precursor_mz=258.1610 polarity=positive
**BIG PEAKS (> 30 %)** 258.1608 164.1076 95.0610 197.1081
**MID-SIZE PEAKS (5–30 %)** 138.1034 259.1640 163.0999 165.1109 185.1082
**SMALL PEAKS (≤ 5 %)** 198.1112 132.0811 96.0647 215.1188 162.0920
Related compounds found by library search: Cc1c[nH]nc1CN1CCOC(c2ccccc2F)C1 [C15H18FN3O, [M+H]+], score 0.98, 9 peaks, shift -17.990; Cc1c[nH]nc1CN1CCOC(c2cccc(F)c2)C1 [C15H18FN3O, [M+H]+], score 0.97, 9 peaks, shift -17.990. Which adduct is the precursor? [M+H]+. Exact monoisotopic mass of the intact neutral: 257.1528. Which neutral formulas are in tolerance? C7H21ClFN7 (+2.4 ppm), C13H24NO2P (-2.9 ppm), C15H19N3O (+3.5 ppm), C12H23N3OS (-9.6 ppm); 9 CHNOPSFCl formulas within 10 ppm. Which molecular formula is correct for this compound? C15H19N3O. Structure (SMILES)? Cc1c[nH]nc1CN1CCOC(c2ccccc2)C1. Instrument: Bruker timsTOF Pro 2. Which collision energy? 20 eV. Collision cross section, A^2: 162.8.
